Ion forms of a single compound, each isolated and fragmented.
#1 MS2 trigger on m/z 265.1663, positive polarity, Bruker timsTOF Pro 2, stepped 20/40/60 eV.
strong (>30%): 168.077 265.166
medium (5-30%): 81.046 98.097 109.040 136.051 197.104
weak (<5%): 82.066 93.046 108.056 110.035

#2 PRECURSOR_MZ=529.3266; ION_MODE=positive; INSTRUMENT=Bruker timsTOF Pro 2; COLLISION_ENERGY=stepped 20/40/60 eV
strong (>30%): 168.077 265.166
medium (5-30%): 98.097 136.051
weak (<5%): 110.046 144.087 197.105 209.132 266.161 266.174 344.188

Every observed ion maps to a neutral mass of 264.1590 from 265.1663 as [M+H]+, 264.1597 from 529.3266 as [2M+H]+.
Provide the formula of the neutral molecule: C13H20N4O2
Note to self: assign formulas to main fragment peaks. from the [2M+H]+ precursor, 265.166 C13H21N4O2+; 197.105 C8H13N4O2+; 168.077 C7H10N3O2+; 136.051 C6H6N3O+; 98.097 C6H12N+
What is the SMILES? COCCn1cc(NC(=O)N2CC=C(C)CC2)cn1
Identify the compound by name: N-[1-(2-methoxyethyl)-1H-pyrazol-4-yl]-4-methyl-1,2,3,6-tetrahydropyridine-1-carboxamide
